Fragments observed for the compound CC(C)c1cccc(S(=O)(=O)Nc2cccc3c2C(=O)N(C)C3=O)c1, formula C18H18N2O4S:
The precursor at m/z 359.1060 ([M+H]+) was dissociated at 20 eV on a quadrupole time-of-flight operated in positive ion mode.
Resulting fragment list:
91.054 6 C7H7+
119.086 100 C9H11+
147.092 9
176.059 4 C9H8N2O2+
183.048 65 C9H11O2S+
185.045 3
324.092 2
341.096 6 C18H17N2O3S+
359.105 4 C18H19N2O4S+
CCS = 178.8
